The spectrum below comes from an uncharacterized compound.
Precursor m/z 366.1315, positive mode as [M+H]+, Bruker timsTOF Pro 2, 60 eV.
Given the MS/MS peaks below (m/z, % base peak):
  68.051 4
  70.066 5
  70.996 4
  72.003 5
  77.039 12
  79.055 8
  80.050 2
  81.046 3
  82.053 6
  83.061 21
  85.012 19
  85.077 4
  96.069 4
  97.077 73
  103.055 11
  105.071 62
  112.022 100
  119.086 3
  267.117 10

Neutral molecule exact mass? 365.1232
Base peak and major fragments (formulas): 112.022 C5H6NS+, 105.071 C8H9+, 97.077 C5H9N2+
Product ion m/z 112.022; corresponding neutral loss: C12H18N2O2S
Which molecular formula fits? C17H23N3O2S2
Q: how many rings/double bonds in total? 8
Which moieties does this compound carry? tertiary amine; sulfonamide; benzene ring; piperazine; thiazole
Which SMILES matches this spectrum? Cc1ccc(C)c(S(=O)(=O)N2CCN(Cc3ncc(C)s3)CC2)c1
